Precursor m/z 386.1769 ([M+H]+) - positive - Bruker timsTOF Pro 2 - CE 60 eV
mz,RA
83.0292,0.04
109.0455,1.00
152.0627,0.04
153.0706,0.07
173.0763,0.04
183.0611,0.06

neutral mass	385.1689
candidate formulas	C22H24FNO4 (+1.8 ppm), C17H30F3NOS2 (-6.4 ppm), C11H24FN7O7 (-6.5 ppm), C11H25F5N5O2P (+7.8 ppm); 78 CHNOPSFCl formulas within 10 ppm
formula	C22H24FNO4
fragments	183.0611 C13H8F+, 173.0763 C12H10F+, 109.0455 C7H6F+
diagnostic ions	109.0455 = fluorobenzyl
groups	ester, amide, benzene ring, piperidine, aryl fluoride
smiles	CCOC(=O)C1CCN(C(=O)c2cccc(OCc3ccc(F)cc3)c2)CC1
